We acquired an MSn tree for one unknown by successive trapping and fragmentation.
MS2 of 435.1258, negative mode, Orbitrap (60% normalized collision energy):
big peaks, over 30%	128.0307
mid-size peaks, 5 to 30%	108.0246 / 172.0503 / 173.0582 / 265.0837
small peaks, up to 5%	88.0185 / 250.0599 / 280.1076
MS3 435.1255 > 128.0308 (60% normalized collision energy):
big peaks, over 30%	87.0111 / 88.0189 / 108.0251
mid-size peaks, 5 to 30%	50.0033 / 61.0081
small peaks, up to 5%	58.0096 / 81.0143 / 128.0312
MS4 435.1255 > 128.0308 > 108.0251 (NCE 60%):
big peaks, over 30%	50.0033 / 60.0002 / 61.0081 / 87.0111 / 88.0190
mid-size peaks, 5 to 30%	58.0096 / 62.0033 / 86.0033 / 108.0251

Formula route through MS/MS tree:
C23H17F2N4O3- -(C17H13N3O3)-> C6H4F2N- -(FH)-> C6H3FN-
{"adduct": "[M-H]-", "formula": "C23H18F2N4O3", "smiles": "COc1ccc(-n2c(C)nc3ccc(NC(=O)Nc4cc(F)ccc4F)cc3c2=O)cc1", "name": "1-(2,5-Difluorophenyl)-3-(3-(4-methoxyphenyl)-2-methyl-4-oxo-3,4-dihydroquinazolin-6-yl)urea"}
